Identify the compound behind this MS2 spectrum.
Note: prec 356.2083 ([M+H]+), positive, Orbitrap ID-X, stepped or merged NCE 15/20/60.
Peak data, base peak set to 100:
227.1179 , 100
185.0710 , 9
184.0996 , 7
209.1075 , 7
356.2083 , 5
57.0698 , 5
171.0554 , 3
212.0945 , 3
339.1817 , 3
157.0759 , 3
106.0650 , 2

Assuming [M+H]+, subtracting the adduct gives 356.2083 - 1.0073 = 355.2010 Da for the neutral.
17 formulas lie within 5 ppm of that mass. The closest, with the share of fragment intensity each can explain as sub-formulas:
C10H27FN9O2P +0.2 ppm, 88%
C11H27ClFN9O -0.3 ppm, 76%
C19H25N5O2 +0.6 ppm, 100%
C16H34FNO2S2 -1.3 ppm, 76%
C11H29N7O4S +2.4 ppm, 76%
We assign C19H25N5O2, which fits the MS/MS peaks best (+0.6 ppm; RDBE = 10).
Diagnostic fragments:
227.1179 C14H15N2O+, loss of C5H11N3O
209.1075 C14H13N2+, loss of C5H13N3O2
184.0996 C12H12N2+, loss of C7H14N3O2
171.0554 C10H7N2O+, loss of C9H19N3O
57.0698 C4H9+, loss of C15H17N5O2; butyl cation
Result: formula C19H25N5O2, SMILES CC(C)(C)c1nn(-c2ccccc2)cc1C(=O)NC1CCN(C(N)=O)C1
